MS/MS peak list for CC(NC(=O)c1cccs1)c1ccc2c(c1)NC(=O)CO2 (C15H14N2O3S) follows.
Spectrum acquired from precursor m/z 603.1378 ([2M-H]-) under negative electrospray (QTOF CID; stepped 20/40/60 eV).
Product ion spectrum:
[174.0568/29 <C10H8NO2->;217.0623/4 <C11H9N2O3->;301.0654/100 <C15H13N2O3S->]
